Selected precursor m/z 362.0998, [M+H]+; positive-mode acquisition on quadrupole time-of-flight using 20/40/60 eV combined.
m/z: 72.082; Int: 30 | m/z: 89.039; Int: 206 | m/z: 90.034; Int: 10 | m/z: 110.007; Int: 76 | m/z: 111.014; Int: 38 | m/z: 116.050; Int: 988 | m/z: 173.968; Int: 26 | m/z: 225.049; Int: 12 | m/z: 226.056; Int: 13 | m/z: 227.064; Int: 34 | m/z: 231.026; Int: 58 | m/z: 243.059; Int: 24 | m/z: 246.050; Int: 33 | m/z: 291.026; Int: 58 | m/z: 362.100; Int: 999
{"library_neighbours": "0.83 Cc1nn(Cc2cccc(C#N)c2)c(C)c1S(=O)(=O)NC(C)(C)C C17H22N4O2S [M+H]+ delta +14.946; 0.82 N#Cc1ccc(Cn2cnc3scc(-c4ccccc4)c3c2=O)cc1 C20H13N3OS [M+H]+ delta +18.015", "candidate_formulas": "C17H19N3O2S2 (+1.8 ppm), C13H25ClFNO3S2 (-6.4 ppm), C14H21Cl2N5S (+8.5 ppm), C15H21Cl2N3O3 (-9.6 ppm), C10H17F6NO6 (-9.6 ppm); 106 CHNOPSFCl formulas within 10 ppm", "formula": "C17H19N3O2S2", "fragments": "291.026 C13H11N2O2S2+, 227.064 C13H11N2S+, 116.050 C8H6N+, 111.014 C5H5NS+, 110.007 C5H4NS+, 89.039 C7H5+", "smiles": "CCN(CC)S(=O)(=O)c1ccc(SCc2cccc(C#N)c2)nc1"}
